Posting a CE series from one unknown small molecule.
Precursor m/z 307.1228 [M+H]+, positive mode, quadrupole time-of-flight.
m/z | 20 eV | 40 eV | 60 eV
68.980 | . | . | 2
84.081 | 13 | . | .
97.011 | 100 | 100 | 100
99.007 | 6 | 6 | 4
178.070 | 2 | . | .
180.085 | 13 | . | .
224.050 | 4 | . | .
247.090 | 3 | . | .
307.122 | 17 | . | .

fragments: 180.085 C10H14NS+, 97.011 C5H5S+, 84.081 C5H10N+
formula: C14H18N4O2S
smiles: COC(=O)c1cn(C2CCN(Cc3cccs3)CC2)nn1
